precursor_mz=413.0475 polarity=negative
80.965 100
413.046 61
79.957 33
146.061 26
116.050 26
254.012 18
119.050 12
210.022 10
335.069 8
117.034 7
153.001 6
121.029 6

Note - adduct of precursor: [M-H]-. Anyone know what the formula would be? C16H18N2O7S2. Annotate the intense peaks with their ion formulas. 254.012 C10H8NO5S-, 146.061 C9H8NO-, 116.050 C8H6N-, 80.965 HO3S-, 79.957 O3S-. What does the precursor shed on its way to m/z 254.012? C6H9NO2S. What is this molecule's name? Sulbenicillin. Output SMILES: CC1(C)SC2C(NC(=O)C(c3ccccc3)S(=O)(=O)O)C(=O)N2C1C(=O)O. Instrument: Orbitrap ID-X, MSn scans merged into one pseudo-MS2. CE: stepped or merged NCE 20/30/40/60.
